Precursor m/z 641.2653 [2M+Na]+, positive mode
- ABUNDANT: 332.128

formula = C16H20FNO4
instrument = Bruker timsTOF Pro 2
collision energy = 20 eV
ccs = 245.8
